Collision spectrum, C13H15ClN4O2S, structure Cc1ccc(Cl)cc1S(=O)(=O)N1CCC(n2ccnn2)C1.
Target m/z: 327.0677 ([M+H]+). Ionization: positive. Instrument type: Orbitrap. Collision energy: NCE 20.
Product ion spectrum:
327.0674 100 [C13H16ClN4O2S+] / 258.0350 34 [C11H13ClNO2S+] / 188.9771 71 [C7H6ClO2S+] / 153.0212 56 / 143.0257 22 / 141.0100 20 / 135.0551 7 / 125.0708 7 /
125.0595 7 / 125.0152 16 [C7H6Cl+] / 123.0439 4 / 110.0837 33 / 94.0650 4 / 81.0446 4 [C4H5N2+] / 70.0399 3 [C2H4N3+] / 68.0493 22 [C4H6N+]
